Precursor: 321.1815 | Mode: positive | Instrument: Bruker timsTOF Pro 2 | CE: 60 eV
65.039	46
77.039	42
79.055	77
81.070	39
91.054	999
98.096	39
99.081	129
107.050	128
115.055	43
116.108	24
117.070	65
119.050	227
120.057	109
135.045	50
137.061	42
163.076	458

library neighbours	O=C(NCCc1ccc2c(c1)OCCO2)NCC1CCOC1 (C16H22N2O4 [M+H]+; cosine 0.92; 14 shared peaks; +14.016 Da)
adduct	[M+H]+
neutral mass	320.1736
candidate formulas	C10H21F5N6 (-1.8 ppm), C17H24N2O4 (+1.9 ppm), C16H27F2O2P (+8.0 ppm); 26 CHNOPSFCl formulas within 10 ppm
formula	C17H24N2O4
diagnostic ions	91.054 = benzyl/tropylium
smiles	CC(NC(=O)NC(C)C1CCCO1)c1ccc2c(c1)OCCO2
